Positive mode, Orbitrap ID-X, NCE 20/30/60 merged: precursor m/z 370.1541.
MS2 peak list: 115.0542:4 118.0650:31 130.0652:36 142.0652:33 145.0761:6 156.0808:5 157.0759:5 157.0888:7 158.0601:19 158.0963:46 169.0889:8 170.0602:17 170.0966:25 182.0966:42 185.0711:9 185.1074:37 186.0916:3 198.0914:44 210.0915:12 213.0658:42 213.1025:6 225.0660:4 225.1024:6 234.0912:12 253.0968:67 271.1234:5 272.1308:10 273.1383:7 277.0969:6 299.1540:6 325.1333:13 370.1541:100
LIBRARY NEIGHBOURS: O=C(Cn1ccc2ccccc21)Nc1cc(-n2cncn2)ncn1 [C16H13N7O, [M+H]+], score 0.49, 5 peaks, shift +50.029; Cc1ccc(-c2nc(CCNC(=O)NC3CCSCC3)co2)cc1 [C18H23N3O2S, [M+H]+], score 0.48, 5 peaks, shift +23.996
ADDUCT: [M+H]+
FORMULA: C23H19N3O2
